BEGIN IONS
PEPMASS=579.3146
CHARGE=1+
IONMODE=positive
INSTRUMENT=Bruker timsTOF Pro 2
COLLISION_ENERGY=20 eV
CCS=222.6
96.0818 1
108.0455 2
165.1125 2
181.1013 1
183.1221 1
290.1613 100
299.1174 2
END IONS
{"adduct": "[2M+H]+", "neutral_mass": "289.1539", "formula": "C14H19N5O2", "precursor_ion": "C28H39N10O4+", "smiles": "Cc1cc[nH]c1C(=O)N1CCCC(O)(Cn2ccnn2)C1"}
